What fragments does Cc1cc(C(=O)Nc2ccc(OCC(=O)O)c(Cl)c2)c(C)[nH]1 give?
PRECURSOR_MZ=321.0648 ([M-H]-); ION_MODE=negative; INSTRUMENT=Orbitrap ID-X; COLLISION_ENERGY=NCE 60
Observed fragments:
#m/z | intensity | assignment
94.0657 | 67 | C6H8N-
132.0086 | 10 | C7H2NO2-
140.9982 | 10 | 
142.0061 | 13 | C6H5ClNO-
167.9852 | 100 | C7H3ClNO2-
